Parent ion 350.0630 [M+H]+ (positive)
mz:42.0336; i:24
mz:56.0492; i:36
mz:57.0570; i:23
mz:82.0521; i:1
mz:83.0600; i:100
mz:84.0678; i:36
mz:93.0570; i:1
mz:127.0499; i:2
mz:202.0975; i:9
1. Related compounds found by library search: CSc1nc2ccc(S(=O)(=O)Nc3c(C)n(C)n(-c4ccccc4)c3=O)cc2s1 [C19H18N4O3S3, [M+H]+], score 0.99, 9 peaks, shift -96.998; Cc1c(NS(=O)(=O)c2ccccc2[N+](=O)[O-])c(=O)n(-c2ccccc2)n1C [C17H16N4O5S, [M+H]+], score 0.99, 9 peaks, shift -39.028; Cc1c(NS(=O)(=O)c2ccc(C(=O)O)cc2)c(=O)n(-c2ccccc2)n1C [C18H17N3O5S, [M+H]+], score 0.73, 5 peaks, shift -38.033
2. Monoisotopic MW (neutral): 349.0555
3. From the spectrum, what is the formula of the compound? C15H15N3O3S2
4. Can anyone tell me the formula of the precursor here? C15H16N3O3S2+
5. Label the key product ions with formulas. 202.0975 C11H12N3O+, 84.0678 C4H8N2+, 83.0600 C4H7N2+
6. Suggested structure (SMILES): Cc1c(NS(=O)(=O)c2cccs2)c(=O)n(-c2ccccc2)n1C
7. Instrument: Orbitrap ID-X
8. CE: NCE 60
